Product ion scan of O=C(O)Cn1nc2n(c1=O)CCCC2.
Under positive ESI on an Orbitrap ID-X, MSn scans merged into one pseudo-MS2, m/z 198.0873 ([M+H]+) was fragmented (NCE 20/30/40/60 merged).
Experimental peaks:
- abundant [30-100%]: 55.0541 / 82.0650 / 152.0817
- less abundant [5-30%]: 54.0338 / 198.0877
- low abundance [0-5%]: 53.0385 / 82.0287
